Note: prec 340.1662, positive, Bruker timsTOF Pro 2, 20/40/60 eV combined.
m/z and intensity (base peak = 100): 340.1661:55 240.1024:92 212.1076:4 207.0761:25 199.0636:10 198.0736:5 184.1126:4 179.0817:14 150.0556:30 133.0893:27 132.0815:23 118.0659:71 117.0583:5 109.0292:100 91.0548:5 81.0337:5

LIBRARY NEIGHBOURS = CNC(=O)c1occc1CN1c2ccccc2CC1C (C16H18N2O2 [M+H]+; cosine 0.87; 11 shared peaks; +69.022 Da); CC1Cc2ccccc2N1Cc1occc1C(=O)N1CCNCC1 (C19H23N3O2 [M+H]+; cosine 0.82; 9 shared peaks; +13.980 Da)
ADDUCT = [M+H]+
CANDIDATE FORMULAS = C11H23ClFN7O2 (+1.0 ppm), C19H21N3O3 (+1.9 ppm), C14H22ClN7O (+4.4 ppm), C13H23F2N3O5 (-4.9 ppm), C12H26FN5OS2 (+7.8 ppm); 44 CHNOPSFCl formulas within 10 ppm
FORMULA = C19H21N3O3
RDBE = 11
GROUPS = amide; lactam; aniline nitrogen; benzene ring; piperazine; furan
SMILES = C1CNC(=O)CN1C(=O)c1ccoc1CN1c2ccccc2CC1C
